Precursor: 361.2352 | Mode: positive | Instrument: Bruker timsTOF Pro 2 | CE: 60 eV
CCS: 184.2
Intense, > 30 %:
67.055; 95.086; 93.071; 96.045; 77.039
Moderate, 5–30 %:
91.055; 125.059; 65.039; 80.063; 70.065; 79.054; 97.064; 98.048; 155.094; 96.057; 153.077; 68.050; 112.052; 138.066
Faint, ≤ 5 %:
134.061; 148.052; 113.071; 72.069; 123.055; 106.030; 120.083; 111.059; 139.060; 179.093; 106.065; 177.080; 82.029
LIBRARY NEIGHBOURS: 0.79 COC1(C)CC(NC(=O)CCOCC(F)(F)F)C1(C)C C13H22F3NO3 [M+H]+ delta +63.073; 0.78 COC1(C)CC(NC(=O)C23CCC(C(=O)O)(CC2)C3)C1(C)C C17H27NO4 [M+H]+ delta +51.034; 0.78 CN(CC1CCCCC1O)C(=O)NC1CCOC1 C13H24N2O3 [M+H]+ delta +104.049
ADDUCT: [M+H]+
NEUTRAL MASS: 360.2274
FORMULA: C18H28N6O2
SMILES: CN(Cc1cc(=O)[nH]c(N)n1)C1CCN(C(=O)NC(C2CC2)C2CC2)C1
